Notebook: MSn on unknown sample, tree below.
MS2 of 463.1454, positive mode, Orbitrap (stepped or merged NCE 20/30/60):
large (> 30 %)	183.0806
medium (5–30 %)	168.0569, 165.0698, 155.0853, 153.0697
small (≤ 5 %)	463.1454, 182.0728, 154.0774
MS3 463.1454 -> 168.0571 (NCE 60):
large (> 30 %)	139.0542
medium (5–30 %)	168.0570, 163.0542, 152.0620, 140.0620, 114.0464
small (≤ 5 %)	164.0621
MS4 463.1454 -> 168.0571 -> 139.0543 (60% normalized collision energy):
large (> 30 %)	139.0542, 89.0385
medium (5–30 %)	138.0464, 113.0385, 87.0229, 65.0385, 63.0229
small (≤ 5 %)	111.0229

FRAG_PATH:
C21H21F6N2O3+ -(C9H13F6N2O2)-> C12H8O+ -(CHO)-> C11H7+
Question: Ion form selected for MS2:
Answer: [M+H]+
Question: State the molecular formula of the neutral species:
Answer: C21H20F6N2O3
Question: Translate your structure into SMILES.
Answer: O=C(OC(C(F)(F)F)C(F)(F)F)N1CCN(Cc2cccc(Oc3ccccc3)c2)CC1
